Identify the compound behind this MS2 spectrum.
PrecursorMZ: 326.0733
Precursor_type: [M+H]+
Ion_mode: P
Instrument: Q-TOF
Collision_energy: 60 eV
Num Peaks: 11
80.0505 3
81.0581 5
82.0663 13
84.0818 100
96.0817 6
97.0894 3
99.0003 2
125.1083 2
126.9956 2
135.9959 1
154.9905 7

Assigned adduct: [M+H]+. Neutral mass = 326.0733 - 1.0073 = 325.0660 Da.
Formula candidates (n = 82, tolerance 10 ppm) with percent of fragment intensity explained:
C9H13F2N5O4S +1.2 ppm, 100%
C12H15N5O2S2 -2.1 ppm, 100%
C14H16ClN3O2S +2.6 ppm, 100%
The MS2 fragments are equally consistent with C14H16ClN3O2S and with C12H15N5O2S2; C14H16ClN3O2S is the formula (+2.6 ppm, RDBE 8).
Which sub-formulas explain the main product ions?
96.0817 C6H10N+, loss of C8H7ClN2O2S
84.0818 C5H10N+, loss of C9H7ClN2O2S
82.0663 C5H8N+, loss of C9H9ClN2O2S
81.0581 C5H7N+, loss of C9H10ClN2O2S
80.0505 C5H6N+, loss of C9H11ClN2O2S
Output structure N#Cc1ccc(S(=O)(=O)N2CCN3CCCC3C2)cc1Cl, formula C14H16ClN3O2S.
